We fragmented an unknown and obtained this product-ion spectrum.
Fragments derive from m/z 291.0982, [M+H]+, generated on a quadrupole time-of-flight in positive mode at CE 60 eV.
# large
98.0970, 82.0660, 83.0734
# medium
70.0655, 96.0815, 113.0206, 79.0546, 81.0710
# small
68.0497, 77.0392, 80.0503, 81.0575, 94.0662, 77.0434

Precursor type [M+H]+; M(neutral) = 291.0982 - 1.0073 = 290.0909 Da.
10 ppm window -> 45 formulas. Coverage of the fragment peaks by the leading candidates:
C15H18N2S2 -0.7 ppm, 100%
C11H15FN2O6 -1.7 ppm, 100%
C14H14N2O5 +2.2 ppm, 100%
C12H16F2N2O2S +3.0 ppm, 100%
Coverage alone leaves C12H16F2N2O2S and C15H18N2S2 tied. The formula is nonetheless C12H16F2N2O2S (+3.0 ppm, RDBE 5).
Explained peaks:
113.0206 C6H3F2+, loss of C6H14N2O2S
98.0970 C6H12N+, loss of C6H5F2NO2S
96.0815 C6H10N+, loss of C6H7F2NO2S
83.0734 C5H9N+, loss of C7H8F2NO2S
82.0660 C5H8N+, loss of C7H9F2NO2S
81.0710 C6H9+, loss of C6H8F2N2O2S
79.0546 C6H7+, loss of C6H10F2N2O2S
70.0655 C4H8N+, loss of C8H9F2NO2S
68.0497 C4H6N+, loss of C8H11F2NO2S
Substructures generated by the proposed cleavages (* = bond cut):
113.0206 *c1ccc(F)c(F)c1
98.0970 *C1CCCNC1C
96.0815 *C1CCCNC1C
83.0734 *C1CCCNC1*
Formula C12H16F2N2O2S - structure CC1NCCCC1NS(=O)(=O)c1ccc(F)c(F)c1.
